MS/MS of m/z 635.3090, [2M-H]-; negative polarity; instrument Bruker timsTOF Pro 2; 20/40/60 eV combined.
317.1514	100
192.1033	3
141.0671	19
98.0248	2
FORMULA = C17H22N2O4
FRAGMENTS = 317.1514 C17H21N2O4-; 141.0671 C6H9N2O2-
SMILES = Cc1cccc(CC(CNC(=O)C2CC(=O)N(C)C2)C(=O)O)c1
